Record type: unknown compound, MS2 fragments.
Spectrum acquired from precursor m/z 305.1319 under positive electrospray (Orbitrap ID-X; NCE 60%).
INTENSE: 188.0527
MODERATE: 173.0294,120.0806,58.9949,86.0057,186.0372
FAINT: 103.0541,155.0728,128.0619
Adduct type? [M+H]+
Give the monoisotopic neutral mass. 304.1245
Precursor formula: C16H21N2O2S+
What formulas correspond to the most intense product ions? 188.0527 C11H10NS+; 120.0806 C8H10N+; 86.0057 C3H4NS+
What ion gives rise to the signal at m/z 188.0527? C11H10NS+
Loss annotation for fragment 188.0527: C5H11NO2
What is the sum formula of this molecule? C16H20N2O2S
Compute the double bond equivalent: 8
Structural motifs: carbamate; benzene ring; thiazole
Output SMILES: CC(C)(C)OC(=O)NC(Cc1ccccc1)c1nccs1
